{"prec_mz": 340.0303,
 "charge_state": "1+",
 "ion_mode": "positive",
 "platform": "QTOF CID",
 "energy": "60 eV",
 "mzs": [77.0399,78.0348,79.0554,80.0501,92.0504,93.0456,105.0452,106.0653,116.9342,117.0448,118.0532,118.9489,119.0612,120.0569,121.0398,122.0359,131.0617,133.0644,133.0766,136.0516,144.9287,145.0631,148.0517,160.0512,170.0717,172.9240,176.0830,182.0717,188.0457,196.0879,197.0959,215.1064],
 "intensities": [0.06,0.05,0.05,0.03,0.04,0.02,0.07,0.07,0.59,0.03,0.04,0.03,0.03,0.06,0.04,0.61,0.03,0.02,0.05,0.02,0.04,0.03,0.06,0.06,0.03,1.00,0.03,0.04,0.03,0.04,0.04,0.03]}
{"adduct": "[M+H]+", "neutral_mass": "339.0219", "formula": "C13H14BrN3O3", "fragments": "172.9240 C5H2BrO2+; 160.0512 C8H6N3O+; 148.0517 C7H6N3O+; 122.0359 C5H4N3O+; 120.0569 C6H6N3+; 116.9342 C3H2Br+; 106.0653 C7H8N+; 105.0452 C6H5N2+", "smiles": "O=C(Nc1cc(C2CCCOC2)[nH]n1)c1ccc(Br)o1"}
